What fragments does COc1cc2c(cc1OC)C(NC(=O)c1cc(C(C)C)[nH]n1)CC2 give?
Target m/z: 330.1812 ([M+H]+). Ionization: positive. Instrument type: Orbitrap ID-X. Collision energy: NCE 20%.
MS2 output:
small [≤ 5 %] | 135.0916
medium [5–30 %] | 154.0975 [C7H12N3O+], 155.0815
large [> 30 %] | 177.0911 [C11H13O2+]
